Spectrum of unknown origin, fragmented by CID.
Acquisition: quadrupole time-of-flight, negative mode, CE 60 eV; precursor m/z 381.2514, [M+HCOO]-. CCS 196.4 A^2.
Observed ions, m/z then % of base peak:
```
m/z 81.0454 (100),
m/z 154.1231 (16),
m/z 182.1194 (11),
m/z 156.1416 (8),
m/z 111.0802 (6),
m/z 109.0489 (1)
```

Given [M+HCOO]-, one obtains M = 381.2514 - 44.9982 = 336.2532 Da.
Taking C18H32N4O2 from the 13 candidates at 10 ppm (+2.0 ppm error, RDBE 5).
Annotated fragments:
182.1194 C10H16NO2-, loss of C9H17N3O2
154.1231 C9H16NO-, loss of C10H17N3O3
111.0802 C7H11O-, loss of C12H22N4O3
81.0454 C4H5N2-, loss of C15H28N2O4
Explained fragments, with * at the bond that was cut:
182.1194 *C(=O)NC(C)(CO)C1CCCCC1
154.1231 *NC(C)(CO)C1CCCCC1
81.0454 *n1ccnc1C
Confirmed: Cc1nccn1CC(C)CNC(=O)NC(C)(CO)C1CCCCC1 (C18H32N4O2).
